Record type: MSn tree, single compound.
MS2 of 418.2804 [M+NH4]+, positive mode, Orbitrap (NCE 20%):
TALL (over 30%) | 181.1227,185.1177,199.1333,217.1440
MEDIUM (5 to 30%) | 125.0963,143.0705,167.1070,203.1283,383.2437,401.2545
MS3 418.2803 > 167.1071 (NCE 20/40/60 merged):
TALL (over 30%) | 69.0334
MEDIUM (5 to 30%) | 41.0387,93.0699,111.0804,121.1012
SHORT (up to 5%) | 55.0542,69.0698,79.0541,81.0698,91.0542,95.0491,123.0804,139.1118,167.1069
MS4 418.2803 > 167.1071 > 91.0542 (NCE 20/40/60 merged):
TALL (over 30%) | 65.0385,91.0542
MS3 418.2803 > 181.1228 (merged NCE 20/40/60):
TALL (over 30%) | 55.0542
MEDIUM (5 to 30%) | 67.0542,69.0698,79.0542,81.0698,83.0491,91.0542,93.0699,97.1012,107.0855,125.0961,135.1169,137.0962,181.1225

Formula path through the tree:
C21H40NO7+ -(C11H25NO5)-> C10H15O2+ -(C3H8O2)-> C7H7+
C21H40NO7+ -(C10H23NO5)-> C11H17O2+
Neutral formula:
C21H36O7
Chemical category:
Dicarboxylic acids and derivatives
Can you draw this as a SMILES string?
O1C(CC(O)CC)CCC1C(C)C(=O)OC(C)CC1CCC(C(C)C(=O)O)O1
Can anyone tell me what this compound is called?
Bonactin
